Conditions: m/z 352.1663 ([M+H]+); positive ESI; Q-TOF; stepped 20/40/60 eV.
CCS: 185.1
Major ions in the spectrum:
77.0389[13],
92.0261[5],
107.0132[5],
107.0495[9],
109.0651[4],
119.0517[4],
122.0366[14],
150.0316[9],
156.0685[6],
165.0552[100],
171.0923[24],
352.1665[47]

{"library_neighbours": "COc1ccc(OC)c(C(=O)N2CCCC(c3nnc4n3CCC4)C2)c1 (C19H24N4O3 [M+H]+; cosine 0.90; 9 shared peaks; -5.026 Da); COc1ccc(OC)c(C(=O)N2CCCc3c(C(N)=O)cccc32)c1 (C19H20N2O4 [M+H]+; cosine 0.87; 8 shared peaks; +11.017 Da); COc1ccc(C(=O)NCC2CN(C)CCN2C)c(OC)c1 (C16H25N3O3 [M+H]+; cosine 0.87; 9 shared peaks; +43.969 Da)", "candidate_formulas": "C20H21N3O3 (+2.1 ppm), C17H28ClF2NS (-2.5 ppm), C17H25ClF3NO (+3.8 ppm), C11H24F3N3O6 (-7.7 ppm); 51 CHNOPSFCl formulas within 10 ppm", "formula": "C20H21N3O3", "precursor_ion": "C20H22N3O3+", "fragments": "171.0923 C11H11N2+; 165.0552 C9H9O3+; 156.0685 C10H8N2+; 107.0495 C7H7O+; 77.0389 C6H5+", "groups": "amide; methoxy; benzene ring; pyrrolidine; imidazole", "smiles": "COc1ccc(OC)c(C(=O)N2CCCC2c2nc3ccccc3[nH]2)c1"}
